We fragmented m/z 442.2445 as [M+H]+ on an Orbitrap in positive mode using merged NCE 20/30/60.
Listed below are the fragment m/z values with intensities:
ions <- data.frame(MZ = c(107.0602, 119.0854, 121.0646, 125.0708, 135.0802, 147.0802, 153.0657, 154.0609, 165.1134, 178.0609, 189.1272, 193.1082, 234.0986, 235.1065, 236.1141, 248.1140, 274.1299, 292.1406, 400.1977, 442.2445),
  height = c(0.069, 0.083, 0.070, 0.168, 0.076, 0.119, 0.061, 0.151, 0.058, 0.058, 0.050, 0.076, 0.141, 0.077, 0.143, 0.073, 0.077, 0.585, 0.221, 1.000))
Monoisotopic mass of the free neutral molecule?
441.2376
Looking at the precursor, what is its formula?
C23H32N5O4+
What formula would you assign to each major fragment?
400.1977 C20H26N5O4+; 292.1406 C13H18N5O3+; 236.1141 C10H14N5O2+
The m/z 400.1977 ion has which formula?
C20H26N5O4+
Determine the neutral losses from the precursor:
C3H6 (propene) to 400.1977
What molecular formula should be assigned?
C23H31N5O4
Unsaturation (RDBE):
11
Detected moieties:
alcohol, benzene ring, pyrrolidine, imidazole, pyrimidine
Structure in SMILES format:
Cc1ccc(C(C)C)c(OCC(O)Cn2c(N3CCCC3)nc3c2c(=O)[nH]c(=O)n3C)c1
